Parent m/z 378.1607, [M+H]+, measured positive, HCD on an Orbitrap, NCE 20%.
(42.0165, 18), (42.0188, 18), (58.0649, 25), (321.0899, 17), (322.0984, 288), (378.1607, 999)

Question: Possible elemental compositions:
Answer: C12H27NO12 (+0.3 ppm), C22H20FN3O2 (-1.4 ppm), C15H25FN3O5P (+4.9 ppm); 48 CHNOPSFCl formulas within 5 ppm
Question: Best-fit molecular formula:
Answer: C22H20FN3O2
Question: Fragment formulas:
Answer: 322.0984 C18H13FN3O2+
Question: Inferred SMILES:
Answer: CC(C)Cn1c(-c2ccc(F)cc2)nc2c(c(=O)c3ccccc3n2C)c1=O
